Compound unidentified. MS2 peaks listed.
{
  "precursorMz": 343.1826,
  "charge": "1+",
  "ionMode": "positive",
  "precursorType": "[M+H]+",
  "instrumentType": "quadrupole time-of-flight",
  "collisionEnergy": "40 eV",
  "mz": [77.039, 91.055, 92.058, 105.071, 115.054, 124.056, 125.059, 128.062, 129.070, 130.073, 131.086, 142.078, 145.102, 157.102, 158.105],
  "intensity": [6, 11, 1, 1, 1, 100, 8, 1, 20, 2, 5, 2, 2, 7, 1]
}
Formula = C20H23FN2O2
Groups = amide, aniline nitrogen, benzene ring, aryl fluoride
Name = 2-[(2-fluorophenyl)amino]-N-[(4-phenyloxan-4-yl)methyl]acetamide
Smiles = C(NC(=O)CNc1ccccc1F)C1(c2ccccc2)CCOCC1
